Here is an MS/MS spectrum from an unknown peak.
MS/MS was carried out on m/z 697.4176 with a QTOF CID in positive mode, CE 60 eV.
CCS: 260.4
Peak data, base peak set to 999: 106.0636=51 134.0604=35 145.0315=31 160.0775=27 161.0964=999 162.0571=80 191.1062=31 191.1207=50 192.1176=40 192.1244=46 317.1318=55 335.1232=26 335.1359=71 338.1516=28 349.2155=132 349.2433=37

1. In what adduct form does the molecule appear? [2M+H]+
2. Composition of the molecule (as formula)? C19H28N2O4
3. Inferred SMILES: C(C1CN(C(=O)c2ccccc2C(C)(C)C)CCO1)N(C)CC(=O)O
